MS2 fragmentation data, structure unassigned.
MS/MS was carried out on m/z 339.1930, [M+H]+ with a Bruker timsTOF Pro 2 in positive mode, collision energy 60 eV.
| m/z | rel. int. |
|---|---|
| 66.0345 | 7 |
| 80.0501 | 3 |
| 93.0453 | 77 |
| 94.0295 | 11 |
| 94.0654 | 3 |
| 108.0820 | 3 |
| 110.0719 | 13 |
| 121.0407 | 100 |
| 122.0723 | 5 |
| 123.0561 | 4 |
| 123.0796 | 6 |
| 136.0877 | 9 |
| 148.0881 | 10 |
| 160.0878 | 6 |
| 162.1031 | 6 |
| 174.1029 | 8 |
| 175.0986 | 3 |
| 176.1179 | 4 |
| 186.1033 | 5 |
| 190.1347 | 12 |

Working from [M+H]+: M = 339.1930 - 1.0073 = 338.1857 Da.
We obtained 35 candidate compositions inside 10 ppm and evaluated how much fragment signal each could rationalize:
C18H22N6O +0.6 ppm, 100%
C15H23FN6O2 -2.7 ppm, 100%
C16H27N4O2P -4.3 ppm, 100%
C17H26N2O5 +4.6 ppm, 100%
C15H26N6OS -9.3 ppm, 100%
No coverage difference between C18H22N6O and C17H26N2O5 was observed; formula = C18H22N6O (+0.6 ppm, RDBE 11).
Assign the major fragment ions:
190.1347 C11H16N3+, loss of C7H7N3O
148.0881 C8H10N3+, loss of C10H13N3O
121.0407 C6H5N2O+, loss of C12H18N4
110.0719 C5H8N3+, loss of C13H15N3O
93.0453 C5H5N2+, loss of C13H18N4O
Fragment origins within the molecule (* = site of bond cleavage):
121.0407 *C(=O)c1cncnc1C
110.0719 *c1nc(C2CC2)n[nH]1
93.0453 *c1cncnc1C
Candidate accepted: Cc1ncncc1C(=O)N1CC(c2nc(C3CC3)n[nH]2)C(C2CC2)C1, C18H22N6O.
